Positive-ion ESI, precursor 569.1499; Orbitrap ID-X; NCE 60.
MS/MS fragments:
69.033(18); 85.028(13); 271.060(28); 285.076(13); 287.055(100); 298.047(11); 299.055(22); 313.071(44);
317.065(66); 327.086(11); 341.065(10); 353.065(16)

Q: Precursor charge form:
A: [M+H]+
Q: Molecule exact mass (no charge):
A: 568.1428
Q: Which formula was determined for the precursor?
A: C25H29O15+
Q: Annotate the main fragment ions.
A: 353.065 C19H13O7+, 317.065 C16H13O7+, 313.071 C17H13O6+, 299.055 C16H11O6+, 287.055 C15H11O6+, 271.060 C15H11O5+, 85.028 C4H5O2+, 69.033 C4H5O+
Q: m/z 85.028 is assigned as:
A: C4H5O2+
Q: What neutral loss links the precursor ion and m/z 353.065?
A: C6H16O8
Q: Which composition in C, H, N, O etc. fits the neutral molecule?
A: C25H28O15
Q: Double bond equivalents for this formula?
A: 12
Q: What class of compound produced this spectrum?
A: Benzopyrans
Q: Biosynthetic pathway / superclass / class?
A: Shikimates and Phenylpropanoids > Xanthones
Q: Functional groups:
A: phenol; alcohol; methoxy; benzene ring
Q: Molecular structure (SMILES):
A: c1(OC)cc2c(=O)c3c(O)c(C4OC(CO)C(O)C(O)C4OC4OCC(O)(CO)C4O)c(O)cc3oc2cc1O
Q: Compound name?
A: Polygalaxanthone XI
Q: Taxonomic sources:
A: Polygala tenuifolia
